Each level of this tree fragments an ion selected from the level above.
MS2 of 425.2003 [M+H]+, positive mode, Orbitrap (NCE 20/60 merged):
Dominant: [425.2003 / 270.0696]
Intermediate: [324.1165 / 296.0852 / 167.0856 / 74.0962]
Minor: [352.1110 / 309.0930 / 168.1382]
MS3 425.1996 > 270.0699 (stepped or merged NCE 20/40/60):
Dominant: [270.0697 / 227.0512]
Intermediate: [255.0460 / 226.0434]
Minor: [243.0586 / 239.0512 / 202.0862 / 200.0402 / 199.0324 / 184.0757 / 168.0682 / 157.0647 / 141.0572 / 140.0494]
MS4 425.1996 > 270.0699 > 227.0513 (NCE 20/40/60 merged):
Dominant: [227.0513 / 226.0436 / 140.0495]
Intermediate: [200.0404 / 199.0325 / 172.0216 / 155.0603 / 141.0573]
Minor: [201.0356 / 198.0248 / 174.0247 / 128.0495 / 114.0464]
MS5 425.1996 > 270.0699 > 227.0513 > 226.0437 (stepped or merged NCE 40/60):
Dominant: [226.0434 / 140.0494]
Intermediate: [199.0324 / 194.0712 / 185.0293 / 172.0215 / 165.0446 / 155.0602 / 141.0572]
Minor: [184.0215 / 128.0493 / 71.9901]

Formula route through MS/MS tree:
C23H29N4O2S+ -(C9H17NO)-> C14H12N3OS+ -(C2H3O)-> C12H9N3S+ -(H)-> C12H8N3S+
Formula: C23H28N4O2S
Smiles: CCN(CC)C(=O)C1CCN(c2nc3ccc(-c4cccc(OC)c4)nc3s2)CC1
Name: N,N-DIETHYL-1-[5-(3-METHOXYPHENYL)-[1,3]THIAZOLO[5,4-B]PYRIDIN-2-YL]PIPERIDINE-4-CARBOXAMIDE
